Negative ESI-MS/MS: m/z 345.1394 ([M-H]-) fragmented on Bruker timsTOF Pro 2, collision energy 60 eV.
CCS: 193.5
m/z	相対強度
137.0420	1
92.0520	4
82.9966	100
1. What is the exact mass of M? 346.1463
2. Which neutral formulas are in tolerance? C17H28ClO3P (+0.6 ppm), C17H22N4O2S (+1.0 ppm), C14H23FN4O3S (-2.3 ppm), C15H27N2O3PS (-3.8 ppm); 68 CHNOPSFCl formulas within 10 ppm
3. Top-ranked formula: C17H22N4O2S
4. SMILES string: CCc1cc(C(=O)N2CCC(NC(=O)c3ccsc3)CC2)n(C)n1
